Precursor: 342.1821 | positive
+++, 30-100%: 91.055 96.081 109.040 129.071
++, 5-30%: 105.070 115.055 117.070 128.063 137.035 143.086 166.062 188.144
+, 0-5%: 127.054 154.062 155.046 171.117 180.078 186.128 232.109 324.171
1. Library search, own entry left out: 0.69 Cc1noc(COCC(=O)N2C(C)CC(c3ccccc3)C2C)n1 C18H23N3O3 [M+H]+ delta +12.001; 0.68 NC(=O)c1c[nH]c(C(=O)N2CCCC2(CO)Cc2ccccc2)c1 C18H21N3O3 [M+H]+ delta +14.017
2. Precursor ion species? [M+H]+
3. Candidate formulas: C10H25FN7O3P (+2.3 ppm), C19H23N3O3 (+2.6 ppm), C14H32ClN3S2 (+6.5 ppm), C16H24F5NO (-8.7 ppm), C12H28N3O6P (+9.5 ppm); 41 CHNOPSFCl formulas within 10 ppm
4. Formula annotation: C19H23N3O3
5. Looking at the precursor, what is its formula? C19H24N3O3+
6. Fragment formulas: 129.071 C10H9+, 109.040 C5H5N2O+, 91.055 C7H7+
7. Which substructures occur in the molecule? amide; alcohol; methoxy; benzene ring; piperidine; pyrimidine
8. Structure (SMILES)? COc1cc(C(=O)N2CCCC(CO)(Cc3ccccc3)C2)ncn1
9. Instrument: Bruker timsTOF Pro 2
10. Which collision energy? 40 eV
11. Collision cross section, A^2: 175.4
